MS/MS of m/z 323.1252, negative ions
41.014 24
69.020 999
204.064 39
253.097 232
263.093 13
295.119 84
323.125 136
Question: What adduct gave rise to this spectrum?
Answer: [M-H]-
Question: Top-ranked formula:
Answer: C16H16N6O2
Question: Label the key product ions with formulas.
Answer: 253.097 C15H13N2O2-; 69.020 CHN4-
Question: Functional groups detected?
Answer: amide, methoxy, benzene ring, pyridine
Question: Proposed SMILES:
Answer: COc1ncccc1NC(=O)C(Cc1ccccc1)n1cnnn1
Question: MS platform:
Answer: Orbitrap ID-X
Question: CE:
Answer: 15% (normalized)
